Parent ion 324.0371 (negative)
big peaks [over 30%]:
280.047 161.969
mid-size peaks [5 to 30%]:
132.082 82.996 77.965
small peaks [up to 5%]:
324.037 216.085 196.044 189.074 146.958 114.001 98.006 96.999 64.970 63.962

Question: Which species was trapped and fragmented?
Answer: [M-H]-
Question: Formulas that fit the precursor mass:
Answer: C14H15NO4S2 (+0.4 ppm), C16H14Cl2FNO (+2.2 ppm), C9H16ClN5O2S2 (+3.0 ppm), C11H13F2NO6S (+3.7 ppm); 44 CHNOPSFCl formulas within 5 ppm
Question: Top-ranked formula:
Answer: C14H15NO4S2
Question: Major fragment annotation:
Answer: 280.047 C13H14NO2S2-, 196.044 C9H10NO2S-, 161.969 C4H4NO2S2-, 146.958 C4H3O2S2-, 132.082 C9H10N-, 82.996 C4H3S-, 77.965 NO2S-, 64.970 HO2S-
Question: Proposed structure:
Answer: O=C(O)Cc1ccc(CCNS(=O)(=O)c2ccsc2)cc1
Question: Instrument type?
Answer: Orbitrap ID-X
Question: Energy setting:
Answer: NCE 15/20/60 merged
